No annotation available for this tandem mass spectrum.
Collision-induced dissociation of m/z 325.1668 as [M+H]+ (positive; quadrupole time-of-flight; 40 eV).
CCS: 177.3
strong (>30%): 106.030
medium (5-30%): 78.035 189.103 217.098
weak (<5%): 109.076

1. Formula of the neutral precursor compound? C18H20N4O2
2. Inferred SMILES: C(=O)(c1cccnc1)N1CCCCC1C(=O)Nc1ncccc1C
